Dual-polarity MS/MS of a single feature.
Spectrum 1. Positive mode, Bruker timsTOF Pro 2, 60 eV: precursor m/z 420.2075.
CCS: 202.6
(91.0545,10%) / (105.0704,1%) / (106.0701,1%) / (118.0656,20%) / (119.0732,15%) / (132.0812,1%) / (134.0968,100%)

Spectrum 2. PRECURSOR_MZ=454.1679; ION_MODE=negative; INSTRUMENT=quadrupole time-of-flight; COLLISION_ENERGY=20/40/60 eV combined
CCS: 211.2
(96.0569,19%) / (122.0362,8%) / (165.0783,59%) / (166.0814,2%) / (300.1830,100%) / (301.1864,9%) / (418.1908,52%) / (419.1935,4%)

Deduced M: 419.2002 from 420.2075 as [M+H]+; 419.1985 from 454.1679 as [M+Cl]-.
formula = C20H29N5O3S
fragments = from the [M+Cl]- precursor, 418.1908 C20H28N5O3S-, 300.1830 C16H22N5O-, 165.0783 C7H9N4O-, 122.0362 C5H4N3O-, 96.0569 C4H6N3-
smiles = c1(NC(=O)CN(C)Cc2ccccc2N(C)C)cc(C)nn1C1CCS(=O)(=O)C1
